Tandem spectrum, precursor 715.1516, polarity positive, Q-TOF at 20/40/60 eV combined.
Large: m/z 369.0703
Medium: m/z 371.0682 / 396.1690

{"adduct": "[2M+Na]+", "formula": "C17H18N2O2S2", "fragments": "369.0703 C17H18N2NaO2S2+"}
